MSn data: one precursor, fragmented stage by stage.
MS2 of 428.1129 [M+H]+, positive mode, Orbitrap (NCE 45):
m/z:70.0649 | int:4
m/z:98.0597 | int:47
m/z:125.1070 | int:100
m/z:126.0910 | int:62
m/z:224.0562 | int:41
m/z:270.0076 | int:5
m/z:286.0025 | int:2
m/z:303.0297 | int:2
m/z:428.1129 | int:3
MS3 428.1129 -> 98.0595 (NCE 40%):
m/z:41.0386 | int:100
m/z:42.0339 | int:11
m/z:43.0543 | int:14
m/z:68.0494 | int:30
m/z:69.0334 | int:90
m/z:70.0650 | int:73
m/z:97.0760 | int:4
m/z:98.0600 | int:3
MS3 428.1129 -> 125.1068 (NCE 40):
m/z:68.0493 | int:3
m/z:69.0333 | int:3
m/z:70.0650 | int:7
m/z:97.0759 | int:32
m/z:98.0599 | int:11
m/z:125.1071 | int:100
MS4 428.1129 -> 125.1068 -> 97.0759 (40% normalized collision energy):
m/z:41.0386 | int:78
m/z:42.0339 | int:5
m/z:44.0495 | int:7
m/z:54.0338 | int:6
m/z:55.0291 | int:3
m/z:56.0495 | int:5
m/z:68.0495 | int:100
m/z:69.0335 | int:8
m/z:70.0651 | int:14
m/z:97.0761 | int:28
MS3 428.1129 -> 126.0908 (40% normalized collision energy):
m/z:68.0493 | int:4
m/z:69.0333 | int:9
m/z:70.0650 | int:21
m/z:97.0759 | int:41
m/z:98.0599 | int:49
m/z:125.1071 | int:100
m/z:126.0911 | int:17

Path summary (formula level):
C18H26N3O3S3+ -(C13H18N2O2S3)-> C5H8NO+
C18H26N3O3S3+ -(C11H13NO3S3)-> C7H13N2+ -(C2H4)-> C5H9N2+
C18H26N3O3S3+ -(C11H14N2O2S3)-> C7H12NO+
Q: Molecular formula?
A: C18H25N3O3S3
Q: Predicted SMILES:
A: O=C1CCCN1CCCNS(=O)(=O)c1cc(-c2nc(C(C)(C)C)cs2)cs1
